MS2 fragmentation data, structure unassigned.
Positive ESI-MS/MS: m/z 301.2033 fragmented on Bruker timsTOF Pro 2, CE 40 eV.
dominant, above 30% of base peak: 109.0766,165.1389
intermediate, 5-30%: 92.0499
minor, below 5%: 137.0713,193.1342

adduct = [M+H]+
formula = C17H24N4O
smiles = Cc1nn(CC(C)C)c(C)c1CC(=O)NCc1ccccn1
name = 2-[3,5-dimethyl-1-(2-methylpropyl)-1H-pyrazol-4-yl]-N-[(pyridin-2-yl)methyl]acetamide
